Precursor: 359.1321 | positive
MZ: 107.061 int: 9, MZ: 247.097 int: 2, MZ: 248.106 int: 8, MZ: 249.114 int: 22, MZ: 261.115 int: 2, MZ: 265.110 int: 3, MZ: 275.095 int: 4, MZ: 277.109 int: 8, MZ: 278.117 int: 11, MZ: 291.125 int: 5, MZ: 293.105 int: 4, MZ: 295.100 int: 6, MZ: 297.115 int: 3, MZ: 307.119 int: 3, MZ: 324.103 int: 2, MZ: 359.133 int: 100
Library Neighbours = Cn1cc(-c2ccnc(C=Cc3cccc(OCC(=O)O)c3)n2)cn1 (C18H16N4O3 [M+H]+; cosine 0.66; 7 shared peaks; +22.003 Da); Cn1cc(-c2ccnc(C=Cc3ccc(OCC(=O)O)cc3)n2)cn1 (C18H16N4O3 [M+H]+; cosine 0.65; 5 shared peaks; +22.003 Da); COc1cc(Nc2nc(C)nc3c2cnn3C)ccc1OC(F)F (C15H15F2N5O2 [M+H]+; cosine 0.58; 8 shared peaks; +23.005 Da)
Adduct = [M+H]+
Neutral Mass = 358.1241
Formula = C18H16F2N4O2
Fragments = 307.119 C17H15N4O2+, 293.105 C16H13N4O2+
Smiles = COc1cc(C=Cc2nccc(-c3cnn(C)c3)n2)ccc1OC(F)F
Name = 2-{2-[4-(difluoromethoxy)-3-methoxyphenyl]ethenyl}-4-(1-methyl-1H-pyrazol-4-yl)pyrimidine
Instrument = Bruker timsTOF Pro 2
Collision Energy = stepped 20/40/60 eV
Ccs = 191.7
